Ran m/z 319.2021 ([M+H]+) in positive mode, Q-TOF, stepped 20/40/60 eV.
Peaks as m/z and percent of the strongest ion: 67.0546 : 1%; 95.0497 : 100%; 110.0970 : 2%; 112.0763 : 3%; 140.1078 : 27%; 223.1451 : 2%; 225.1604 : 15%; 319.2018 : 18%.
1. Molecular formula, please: C18H26N2O3
2. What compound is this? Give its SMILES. C12CCCC1N(CC(=O)N(Cc1ccc(C)o1)C1CC1)CCO2
3. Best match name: N-cyclopropyl-N-[(5-methylfuran-2-yl)methyl]-2-{octahydrocyclopenta[b][1,4]oxazin-4-yl}acetamide
